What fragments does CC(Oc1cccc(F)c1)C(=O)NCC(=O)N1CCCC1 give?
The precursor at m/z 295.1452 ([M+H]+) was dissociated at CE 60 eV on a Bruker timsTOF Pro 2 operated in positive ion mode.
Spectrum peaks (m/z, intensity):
strong (>30%): 72.081 [C4H10N+] 95.029 [C6H4F+] 109.045 [C7H6F+]
medium (5-30%): 75.023 [C6H3+] 91.055 [C7H7+] 101.039 [C8H5+] 111.061 [C7H8F+] 139.056 [C8H8FO+]
